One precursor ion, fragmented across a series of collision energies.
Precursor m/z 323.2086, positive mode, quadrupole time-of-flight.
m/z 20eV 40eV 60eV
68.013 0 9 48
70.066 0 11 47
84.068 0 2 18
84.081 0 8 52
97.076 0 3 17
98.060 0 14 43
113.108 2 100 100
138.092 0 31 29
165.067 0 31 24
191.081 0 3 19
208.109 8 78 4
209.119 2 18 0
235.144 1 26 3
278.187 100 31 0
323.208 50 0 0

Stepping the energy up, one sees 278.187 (C15H24N3O2+) lose its lead to 113.108 (C6H13N2+).
{"adduct": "[M+H]+", "formula": "C16H26N4O3", "smiles": "CCC(CC)c1cc(C(=O)N2CCN(C(C)C(N)=O)CC2)on1", "name": "2-{4-[3-(pentan-3-yl)-1,2-oxazole-5-carbonyl]piperazin-1-yl}propanamide"}
